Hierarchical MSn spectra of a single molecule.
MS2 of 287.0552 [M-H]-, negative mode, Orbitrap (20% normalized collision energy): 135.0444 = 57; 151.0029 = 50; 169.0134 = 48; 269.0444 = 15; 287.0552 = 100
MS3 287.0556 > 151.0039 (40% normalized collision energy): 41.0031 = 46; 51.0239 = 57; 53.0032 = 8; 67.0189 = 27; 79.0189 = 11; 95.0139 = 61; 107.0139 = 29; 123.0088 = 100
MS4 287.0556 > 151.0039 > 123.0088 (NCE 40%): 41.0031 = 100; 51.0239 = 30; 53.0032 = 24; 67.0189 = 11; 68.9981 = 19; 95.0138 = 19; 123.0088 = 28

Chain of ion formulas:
C15H11O6- -(C8H8O2)-> C7H3O4- -(CO)-> C6H3O3-
Suggest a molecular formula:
C15H12O6
Compound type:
Flavonoids
Where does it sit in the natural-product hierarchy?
Shikimates and Phenylpropanoids > Flavonoids
Identify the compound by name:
Isookanin
Molecular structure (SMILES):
Oc1ccc(C2CC(=O)c3ccc(O)c(O)c3O2)cc1O
Which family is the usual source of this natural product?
Fabaceae
